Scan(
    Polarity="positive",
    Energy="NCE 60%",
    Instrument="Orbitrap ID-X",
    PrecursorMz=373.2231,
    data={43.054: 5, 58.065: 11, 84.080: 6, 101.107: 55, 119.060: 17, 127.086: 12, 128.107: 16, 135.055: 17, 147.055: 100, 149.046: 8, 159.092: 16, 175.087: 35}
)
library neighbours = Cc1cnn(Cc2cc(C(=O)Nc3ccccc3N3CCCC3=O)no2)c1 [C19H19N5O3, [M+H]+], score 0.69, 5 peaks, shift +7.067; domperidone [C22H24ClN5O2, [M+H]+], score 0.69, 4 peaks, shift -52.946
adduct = [M+H]+
neutral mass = 372.2161
formula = C20H28N4O3
fragments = 175.087 C10H11N2O+, 147.055 C8H7N2O+, 101.107 C5H13N2+
smiles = CC(C)C(=O)N1CCCN(C(=O)Nc2ccccc2N2CCCC2=O)CC1
